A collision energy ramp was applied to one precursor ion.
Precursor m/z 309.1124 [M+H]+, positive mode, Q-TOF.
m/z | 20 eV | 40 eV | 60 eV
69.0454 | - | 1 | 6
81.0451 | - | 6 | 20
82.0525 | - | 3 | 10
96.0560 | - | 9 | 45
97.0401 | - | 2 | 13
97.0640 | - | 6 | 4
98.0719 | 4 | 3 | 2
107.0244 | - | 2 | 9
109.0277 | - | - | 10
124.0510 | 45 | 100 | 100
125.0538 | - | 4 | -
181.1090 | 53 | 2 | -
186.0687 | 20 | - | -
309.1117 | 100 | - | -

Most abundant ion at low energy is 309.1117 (C14H18ClN4O2+); at high energy it is 124.0510 (C5H6N3O+).
{"fragments": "186.0687 C9H13ClNO+; 181.1090 C8H13N4O+; 124.0510 C5H6N3O+; 97.0401 C4H5N2O+; 96.0560 C4H6N3+; 82.0525 C4H6N2+; 81.0451 C4H5N2+", "formula": "C14H17ClN4O2", "smiles": "CC(CNC(=O)Nc1cnn(C)c1)Oc1ccccc1Cl", "name": "1-[2-(2-chlorophenoxy)propyl]-3-(1-methyl-1H-pyrazol-4-yl)urea"}
